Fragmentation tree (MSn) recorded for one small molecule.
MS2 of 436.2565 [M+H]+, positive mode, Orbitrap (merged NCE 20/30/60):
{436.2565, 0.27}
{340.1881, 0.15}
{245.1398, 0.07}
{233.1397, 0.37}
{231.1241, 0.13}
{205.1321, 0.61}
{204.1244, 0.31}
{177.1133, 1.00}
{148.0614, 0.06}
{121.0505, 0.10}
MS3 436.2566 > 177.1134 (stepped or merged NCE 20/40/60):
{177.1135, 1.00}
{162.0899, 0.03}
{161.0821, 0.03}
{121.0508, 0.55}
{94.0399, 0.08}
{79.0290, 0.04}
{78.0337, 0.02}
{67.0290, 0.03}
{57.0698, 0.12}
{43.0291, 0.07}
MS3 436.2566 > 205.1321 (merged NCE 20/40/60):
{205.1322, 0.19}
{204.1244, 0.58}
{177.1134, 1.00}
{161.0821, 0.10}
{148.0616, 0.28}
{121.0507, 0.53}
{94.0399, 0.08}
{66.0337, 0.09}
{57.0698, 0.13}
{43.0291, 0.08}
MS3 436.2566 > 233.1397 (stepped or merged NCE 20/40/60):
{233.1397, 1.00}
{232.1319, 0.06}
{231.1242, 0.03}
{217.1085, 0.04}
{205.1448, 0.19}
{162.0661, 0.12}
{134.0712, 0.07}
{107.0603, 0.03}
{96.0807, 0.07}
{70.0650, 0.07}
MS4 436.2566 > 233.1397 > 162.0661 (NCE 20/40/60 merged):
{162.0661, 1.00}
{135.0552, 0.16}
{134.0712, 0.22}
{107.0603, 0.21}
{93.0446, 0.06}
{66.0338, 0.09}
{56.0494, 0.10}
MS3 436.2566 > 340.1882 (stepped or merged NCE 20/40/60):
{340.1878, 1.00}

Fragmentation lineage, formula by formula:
C22H30N9O+ -(C13H17N5O)-> C9H13N4+
C22H30N9O+ -(C12H15N4O)-> C10H15N5+
C22H30N9O+ -(C10H13N5)-> C12H17N4O+ -(C4H9N)-> C8H8N3O+
{"formula": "C22H29N9O", "smiles": "CN(C(=O)c1ccc(N2CCCC2)nn1)C1CN(c2ccc3nnc(C(C)(C)C)n3n2)C1"}
